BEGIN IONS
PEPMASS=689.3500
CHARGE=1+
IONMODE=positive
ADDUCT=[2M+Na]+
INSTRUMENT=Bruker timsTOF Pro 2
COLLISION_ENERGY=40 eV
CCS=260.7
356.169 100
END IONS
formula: C16H23N5O3
